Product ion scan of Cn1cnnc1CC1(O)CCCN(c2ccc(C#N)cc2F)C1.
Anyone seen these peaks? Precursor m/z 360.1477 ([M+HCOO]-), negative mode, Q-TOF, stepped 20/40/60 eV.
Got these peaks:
strong (>30%): 217.0770 294.1344 [C16H16N5O-] 360.1464
medium (5-30%): 118.0277 120.0260 [C7H3FN-] 132.0553 [C7H6N3-] 134.0408 [C8H5FN-] 169.0447 170.0629 197.0727 266.1010 300.1258 [C15H15FN5O-]
weak (<5%): 145.0410
